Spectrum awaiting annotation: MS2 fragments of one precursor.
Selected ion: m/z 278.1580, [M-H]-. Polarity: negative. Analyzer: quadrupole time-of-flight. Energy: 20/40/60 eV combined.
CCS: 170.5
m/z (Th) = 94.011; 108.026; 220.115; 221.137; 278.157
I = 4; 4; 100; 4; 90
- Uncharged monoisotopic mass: 279.1646
- Which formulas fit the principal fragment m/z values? 220.115 C10H16F2NO2-, 108.026 C6H3FN-, 94.011 C2H2F2NO-
- Note: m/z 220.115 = C10H16F2NO2-
- What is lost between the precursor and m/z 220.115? C3H6O
- Which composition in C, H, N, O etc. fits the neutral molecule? C13H23F2NO3
- how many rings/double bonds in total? 2
- Identify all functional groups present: amide, alcohol
- Molecular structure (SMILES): CC(C)(O)C(F)(F)C(=O)NCC1(O)CCCCCC1
